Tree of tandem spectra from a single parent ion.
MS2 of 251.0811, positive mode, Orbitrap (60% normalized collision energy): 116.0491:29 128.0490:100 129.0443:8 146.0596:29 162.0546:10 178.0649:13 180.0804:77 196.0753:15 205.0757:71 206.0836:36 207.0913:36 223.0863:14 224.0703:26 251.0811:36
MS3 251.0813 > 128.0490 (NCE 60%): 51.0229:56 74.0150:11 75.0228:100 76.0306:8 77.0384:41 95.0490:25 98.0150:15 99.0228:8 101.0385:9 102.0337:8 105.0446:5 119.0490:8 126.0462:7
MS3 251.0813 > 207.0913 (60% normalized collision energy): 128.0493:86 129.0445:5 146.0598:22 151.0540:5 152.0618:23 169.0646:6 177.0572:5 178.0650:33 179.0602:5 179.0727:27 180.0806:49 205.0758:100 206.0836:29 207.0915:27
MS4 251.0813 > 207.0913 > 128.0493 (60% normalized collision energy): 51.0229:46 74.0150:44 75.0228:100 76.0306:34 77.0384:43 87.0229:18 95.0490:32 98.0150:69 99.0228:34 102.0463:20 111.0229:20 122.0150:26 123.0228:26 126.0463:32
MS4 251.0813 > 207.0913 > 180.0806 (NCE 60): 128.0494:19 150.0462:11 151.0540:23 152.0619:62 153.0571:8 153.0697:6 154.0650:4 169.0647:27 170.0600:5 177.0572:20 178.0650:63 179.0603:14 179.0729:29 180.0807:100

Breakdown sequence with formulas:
C15H11N2O2+ -(C6H5NO2)-> C9H6N+
C15H11N2O2+ -(CO2)-> C14H11N2+ -(C5H5N)-> C9H6N+
C15H11N2O2+ -(CO2)-> C14H11N2+ -(CHN)-> C13H10N+
Q: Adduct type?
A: [M+H]+
Q: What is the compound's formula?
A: C15H10N2O2
Q: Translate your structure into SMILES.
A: O=C(O)c1cc(-c2cccnc2)nc2ccccc12
